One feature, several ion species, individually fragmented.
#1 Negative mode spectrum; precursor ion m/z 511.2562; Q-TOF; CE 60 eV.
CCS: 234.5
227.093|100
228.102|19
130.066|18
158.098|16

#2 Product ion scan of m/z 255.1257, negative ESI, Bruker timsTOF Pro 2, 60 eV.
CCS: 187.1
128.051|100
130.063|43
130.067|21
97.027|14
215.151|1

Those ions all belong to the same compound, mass 256.1317 from 511.2562 as [2M-H]-; 256.1330 from 255.1257 as [M-H]-.
Assigned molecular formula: C14H16N4O
Which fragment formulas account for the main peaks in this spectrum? from the [2M-H]- precursor, 227.093 C12H11N4O-, 158.098 C11H12N-, 130.066 C9H8N-
Molecular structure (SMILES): c12ccccc1N(Cc1nc(=O)[nH][nH]1)CC21CCC1
What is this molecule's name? 5-({1',2'-dihydrospiro[cyclobutane-1,3'-indol]-1'-yl}methyl)-2,3-dihydro-1H-1,2,4-triazol-3-one
